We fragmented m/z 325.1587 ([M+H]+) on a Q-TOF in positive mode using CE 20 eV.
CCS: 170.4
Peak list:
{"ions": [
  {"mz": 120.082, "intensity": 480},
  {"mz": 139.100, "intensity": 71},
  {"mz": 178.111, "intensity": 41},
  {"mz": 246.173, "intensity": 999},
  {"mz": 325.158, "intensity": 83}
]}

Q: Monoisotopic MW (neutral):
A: 324.1508
Q: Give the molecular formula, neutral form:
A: C16H24N2O3S
Q: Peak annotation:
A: 246.173 C15H22N2O+; 139.100 C8H13NO+; 120.082 C8H10N+
Q: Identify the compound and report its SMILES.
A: Cc1ccccc1N(CC(=O)N(C)C1CCCC1)S(C)(=O)=O
